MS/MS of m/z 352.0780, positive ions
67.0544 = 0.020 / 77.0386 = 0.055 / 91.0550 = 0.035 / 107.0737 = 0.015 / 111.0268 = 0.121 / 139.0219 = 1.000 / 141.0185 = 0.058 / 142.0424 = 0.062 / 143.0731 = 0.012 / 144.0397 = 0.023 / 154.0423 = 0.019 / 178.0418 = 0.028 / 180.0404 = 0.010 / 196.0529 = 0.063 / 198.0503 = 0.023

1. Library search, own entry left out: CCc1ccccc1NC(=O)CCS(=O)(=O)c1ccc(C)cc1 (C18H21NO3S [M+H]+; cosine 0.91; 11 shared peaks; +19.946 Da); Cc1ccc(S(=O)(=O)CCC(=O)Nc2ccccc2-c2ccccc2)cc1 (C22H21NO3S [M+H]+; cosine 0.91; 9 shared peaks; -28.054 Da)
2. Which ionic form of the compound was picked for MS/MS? [M+H]+
3. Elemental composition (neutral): C17H18ClNO3S
4. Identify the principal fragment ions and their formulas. 196.0529 C10H11ClNO+; 142.0424 C7H9ClN+; 139.0219 C7H7OS+; 111.0268 C6H7S+; 91.0550 C7H7+; 77.0386 C6H5+
5. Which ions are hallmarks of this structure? 77.0386 = phenyl
6. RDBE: 9
7. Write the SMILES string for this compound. Cc1ccc(S(=O)(=O)CCC(=O)Nc2cccc(Cl)c2C)cc1
8. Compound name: N-(3-chloro-2-methylphenyl)-3-(4-methylbenzenesulfonyl)propanamide
9. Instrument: Bruker timsTOF Pro 2
10. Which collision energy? 40 eV
11. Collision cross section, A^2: 183.8
